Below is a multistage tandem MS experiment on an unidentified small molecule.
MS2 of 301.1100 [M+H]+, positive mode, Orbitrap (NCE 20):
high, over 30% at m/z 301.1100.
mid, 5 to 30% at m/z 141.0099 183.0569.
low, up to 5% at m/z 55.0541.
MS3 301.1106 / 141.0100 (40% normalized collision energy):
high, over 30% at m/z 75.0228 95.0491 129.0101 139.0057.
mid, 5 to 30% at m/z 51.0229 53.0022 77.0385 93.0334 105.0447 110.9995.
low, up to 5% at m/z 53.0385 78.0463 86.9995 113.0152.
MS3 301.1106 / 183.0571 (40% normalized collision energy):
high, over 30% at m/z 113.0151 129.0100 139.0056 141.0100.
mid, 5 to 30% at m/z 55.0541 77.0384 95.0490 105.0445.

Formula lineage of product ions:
C17H18ClN2O+, minus C10H12N2 gives C7H6ClO+
C17H18ClN2O+, minus C7H6N2 gives C10H12ClO+
formula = C17H17ClN2O
smiles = O(CCCCn1cnc2ccccc21)c1ccc(Cl)cc1
